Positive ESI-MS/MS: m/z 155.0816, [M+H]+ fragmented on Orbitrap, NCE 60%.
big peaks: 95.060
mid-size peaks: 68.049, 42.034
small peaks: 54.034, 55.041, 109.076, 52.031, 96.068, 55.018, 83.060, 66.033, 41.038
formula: C7H10N2O2
groups: carboxylic acid, pyrazole
smiles: Cn1nccc1CCC(=O)O
